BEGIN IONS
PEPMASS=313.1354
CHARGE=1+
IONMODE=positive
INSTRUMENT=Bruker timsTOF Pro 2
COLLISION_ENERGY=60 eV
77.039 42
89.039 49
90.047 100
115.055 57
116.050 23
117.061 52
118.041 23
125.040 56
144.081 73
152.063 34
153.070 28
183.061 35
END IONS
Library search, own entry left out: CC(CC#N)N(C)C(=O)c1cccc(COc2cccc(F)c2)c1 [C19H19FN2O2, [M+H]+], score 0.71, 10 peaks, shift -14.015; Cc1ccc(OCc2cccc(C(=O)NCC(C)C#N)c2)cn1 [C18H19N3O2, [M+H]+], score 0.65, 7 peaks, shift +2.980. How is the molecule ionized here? [M+H]+. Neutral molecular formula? C18H17FN2O2. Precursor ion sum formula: C18H18FN2O2+. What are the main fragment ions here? 144.081 C10H10N+; 125.040 C7H6FO+; 90.047 C7H6+; 89.039 C7H5+; 77.039 C6H5+. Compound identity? N-(2-cyano-2-methylethyl)-3-[(3-fluorophenoxy)methyl]benzamide. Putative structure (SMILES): CC(C#N)CNC(=O)c1cccc(COc2cccc(F)c2)c1.
